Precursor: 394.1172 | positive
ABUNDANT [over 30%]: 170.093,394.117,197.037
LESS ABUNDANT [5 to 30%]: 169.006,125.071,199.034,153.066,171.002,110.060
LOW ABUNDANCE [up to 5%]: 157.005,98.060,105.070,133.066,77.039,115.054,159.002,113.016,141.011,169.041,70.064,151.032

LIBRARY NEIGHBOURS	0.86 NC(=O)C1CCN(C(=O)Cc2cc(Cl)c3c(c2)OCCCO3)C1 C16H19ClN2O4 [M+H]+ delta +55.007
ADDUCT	[M+H]+
CANDIDATE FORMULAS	C16H19N5O5S (-1.9 ppm), C18H20ClN3O5 (+2.0 ppm), C15H11F4N9 (+6.5 ppm), C12H27NO9S2 (-7.1 ppm); 147 CHNOPSFCl formulas within 10 ppm
FORMULA	C18H20ClN3O5
DIAGNOSTIC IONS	77.039 = phenyl
RDBE	10
GROUPS	amide, imide, urea, benzene ring, piperidine, aryl chloride
SMILES	O=C1NC(=O)C2(CCN(C(=O)Cc3cc(Cl)c4c(c3)OCCCO4)CC2)N1
INSTRUMENT	Bruker timsTOF Pro 2
COLLISION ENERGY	stepped 20/40/60 eV
CCS	197.9
